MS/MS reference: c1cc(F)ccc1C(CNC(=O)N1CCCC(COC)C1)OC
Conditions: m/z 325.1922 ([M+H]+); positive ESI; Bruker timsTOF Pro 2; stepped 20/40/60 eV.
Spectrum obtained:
abundant	102.056; 156.103; 293.167
less abundant	96.082; 124.076; 325.193
low abundance	98.097; 130.123
